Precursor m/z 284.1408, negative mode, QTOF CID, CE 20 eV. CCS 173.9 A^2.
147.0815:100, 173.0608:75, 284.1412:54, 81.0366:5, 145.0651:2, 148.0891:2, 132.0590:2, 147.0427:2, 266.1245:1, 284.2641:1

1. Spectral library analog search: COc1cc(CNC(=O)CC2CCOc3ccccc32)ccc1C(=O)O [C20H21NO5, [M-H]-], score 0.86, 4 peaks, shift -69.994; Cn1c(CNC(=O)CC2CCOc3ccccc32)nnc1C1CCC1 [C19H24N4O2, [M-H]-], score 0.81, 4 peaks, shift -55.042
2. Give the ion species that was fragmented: [M-H]-
3. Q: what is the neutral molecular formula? C16H19N3O2
4. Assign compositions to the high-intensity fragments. 173.0608 C11H9O2-, 147.0815 C10H11O-
5. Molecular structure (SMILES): CCn1cc(NC(=O)CC2CCOc3ccccc32)cn1
